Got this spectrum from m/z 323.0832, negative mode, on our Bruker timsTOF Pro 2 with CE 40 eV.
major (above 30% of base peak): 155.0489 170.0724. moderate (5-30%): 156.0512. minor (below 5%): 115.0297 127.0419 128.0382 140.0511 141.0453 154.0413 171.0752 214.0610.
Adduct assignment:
[M-H]-
Formulas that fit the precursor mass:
C15H17ClF4O (+0.2 ppm), C13H16N4O4S (+3.9 ppm), C14H9FN8O (+6.6 ppm), C8H14F2N8O2S (-7.3 ppm); 72 CHNOPSFCl formulas within 10 ppm
Proposed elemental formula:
C13H16N4O4S
Key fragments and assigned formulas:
214.0610 C11H8N3O2-, 170.0724 C10H8N3-, 154.0413 C9H4N3-
Predicted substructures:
carboxylic acid; aniline nitrogen; sulfonamide; benzene ring; pyrazole
Annotation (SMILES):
CN(C)S(=O)(=O)Nc1ccc(-c2nn(C)cc2C(=O)O)cc1
